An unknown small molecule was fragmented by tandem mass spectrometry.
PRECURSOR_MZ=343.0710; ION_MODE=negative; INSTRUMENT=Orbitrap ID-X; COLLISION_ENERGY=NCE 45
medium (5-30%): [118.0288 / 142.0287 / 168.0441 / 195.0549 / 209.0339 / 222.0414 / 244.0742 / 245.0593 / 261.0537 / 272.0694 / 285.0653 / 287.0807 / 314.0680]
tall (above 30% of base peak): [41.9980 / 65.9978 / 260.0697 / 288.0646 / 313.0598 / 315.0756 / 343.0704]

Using [M-H]-, the arithmetic 343.0710 + 1.0073 gives 344.0783 Da for M.
Candidate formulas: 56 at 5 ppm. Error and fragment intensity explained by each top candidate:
C15H13ClN6O2 -1.7 ppm, 100%
C10H10F2N8O4 -3.0 ppm, 100%
C20H12N2O4 -4.2 ppm, 100%
Tied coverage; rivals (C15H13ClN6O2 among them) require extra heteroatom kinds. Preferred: C20H12N2O4, -4.2 ppm, RDBE 16.
Reading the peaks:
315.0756 C19H11N2O3-, loss of carbon monoxide (CO)
313.0598 C19H9N2O3-, loss of formaldehyde (CH2O)
288.0646 C18H10NO3-, loss of C2HNO
260.0697 C17H10NO2-, loss of C3HNO2
41.9980 CNO-, loss of C19H11NO3; cyanate
Note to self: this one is N#Cc1c(-c2ccc3c(c2)OCO3)c2c([nH]c1=O)-c1ccccc1OC2, C20H12N2O4.
